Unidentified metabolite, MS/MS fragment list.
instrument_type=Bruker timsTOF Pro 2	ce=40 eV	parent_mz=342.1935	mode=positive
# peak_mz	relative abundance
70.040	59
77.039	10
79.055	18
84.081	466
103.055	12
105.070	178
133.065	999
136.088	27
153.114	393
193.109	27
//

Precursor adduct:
[M+H]+
neutral_monoisotopic_mass:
341.1852
What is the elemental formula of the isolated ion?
C18H24N5O2+
Determine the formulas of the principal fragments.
153.114 C7H13N4+; 133.065 C9H9O+; 105.070 C8H9+; 84.081 C5H10N+; 70.040 C2H4N3+
Which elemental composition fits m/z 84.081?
C5H10N+
Which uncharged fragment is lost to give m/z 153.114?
C11H11NO2
Diagnostic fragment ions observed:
84.081 = tetrahydropyridinium (piperidine type)
Molecular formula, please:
C18H23N5O2
Degree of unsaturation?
10
Detected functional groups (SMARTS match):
amide, benzene ring, piperidine
Predicted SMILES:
Cc1ccc(C(=O)NCC(=O)N2CCCCC2c2nc[nH]n2)cc1C
Compound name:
3,4-dimethyl-N-{2-oxo-2-[2-(1H-1,2,4-triazol-3-yl)piperidin-1-yl]ethyl}benzamide
